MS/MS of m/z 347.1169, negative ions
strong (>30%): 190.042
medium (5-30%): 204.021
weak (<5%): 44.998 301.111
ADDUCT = [M+HCOO]-
CANDIDATE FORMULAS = C17H19ClN2O (+0.4 ppm), C9H21Cl2FN6 (-0.6 ppm), C16H19N2O2P (+0.9 ppm), C11H20F2O7 (+3.3 ppm), C15H23FOS2 (+4.2 ppm); 20 CHNOPSFCl formulas within 5 ppm
FORMULA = C17H19ClN2O
PRECURSOR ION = C18H20ClN2O3-
NEUTRAL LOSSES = CH2O2 (formic acid from the adduct) to 301.111
SMILES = Cc1[nH]c(-c2ccc(Cl)cc2)cc1C(=O)NC1CCCC1
INSTRUMENT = Orbitrap ID-X
COLLISION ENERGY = NCE 60%
